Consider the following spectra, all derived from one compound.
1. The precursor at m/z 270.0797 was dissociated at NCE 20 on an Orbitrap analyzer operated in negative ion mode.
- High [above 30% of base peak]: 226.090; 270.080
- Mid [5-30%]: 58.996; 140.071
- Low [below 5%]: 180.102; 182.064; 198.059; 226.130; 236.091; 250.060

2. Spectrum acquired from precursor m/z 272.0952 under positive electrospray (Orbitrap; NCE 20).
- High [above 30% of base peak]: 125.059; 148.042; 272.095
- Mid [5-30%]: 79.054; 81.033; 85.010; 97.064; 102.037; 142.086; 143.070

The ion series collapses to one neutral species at 271.0870 from 270.0797 as [M-H]-, 271.0879 from 272.0952 as [M+H]+.
Question: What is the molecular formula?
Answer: C12H17NO4S
Question: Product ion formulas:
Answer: from the [M-H]- precursor, 226.090 C11H16NO2S-; 180.102 C10H14NO2-; 140.071 C7H10NO2-; 58.996 C2H3S-
Question: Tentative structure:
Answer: O=C(O)C1CC(NC(=O)C2CC3CCC2O3)CS1
